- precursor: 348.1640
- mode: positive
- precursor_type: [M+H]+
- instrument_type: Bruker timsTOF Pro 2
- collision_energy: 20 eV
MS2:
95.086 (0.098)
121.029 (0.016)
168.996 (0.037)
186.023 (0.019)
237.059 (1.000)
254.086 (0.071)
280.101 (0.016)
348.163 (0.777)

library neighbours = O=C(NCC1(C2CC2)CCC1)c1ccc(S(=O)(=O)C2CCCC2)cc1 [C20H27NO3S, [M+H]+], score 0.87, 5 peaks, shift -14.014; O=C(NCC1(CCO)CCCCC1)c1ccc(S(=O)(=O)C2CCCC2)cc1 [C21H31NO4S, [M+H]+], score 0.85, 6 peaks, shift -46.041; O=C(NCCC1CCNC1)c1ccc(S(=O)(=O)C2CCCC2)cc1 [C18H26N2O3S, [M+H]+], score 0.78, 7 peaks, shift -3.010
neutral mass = 347.1555
formula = C19H25NO3S
smiles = O=C(NCC1(C2CC2)CC1)c1ccc(S(=O)(=O)C2CCCC2)cc1
name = N-({[1,1'-bi(cyclopropane)]-1-yl}methyl)-4-(cyclopentanesulfonyl)benzamide
